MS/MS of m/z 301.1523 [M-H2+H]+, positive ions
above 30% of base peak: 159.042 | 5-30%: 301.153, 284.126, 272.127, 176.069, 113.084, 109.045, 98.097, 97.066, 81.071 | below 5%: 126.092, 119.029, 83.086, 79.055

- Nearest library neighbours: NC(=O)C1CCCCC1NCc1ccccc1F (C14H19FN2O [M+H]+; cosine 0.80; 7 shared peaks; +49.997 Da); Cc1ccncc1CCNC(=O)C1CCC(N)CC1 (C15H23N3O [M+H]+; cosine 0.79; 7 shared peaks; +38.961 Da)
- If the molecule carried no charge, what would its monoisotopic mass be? 302.1606
- What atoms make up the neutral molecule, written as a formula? C15H21F3N2O
- Main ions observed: 284.126 C15H17F3NO+, 272.127 C14H17F3NO+, 176.069 C8H9F3N+, 159.042 C8H6F3+, 109.045 C7H6F+
- Structure, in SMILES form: C(C(C)C)C(CN)C(=O)NCc1ccc(C(F)(F)F)cc1
- Which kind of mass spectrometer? Bruker timsTOF Pro 2
- Collision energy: stepped 20/40/60 eV
- CCS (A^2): 176.8
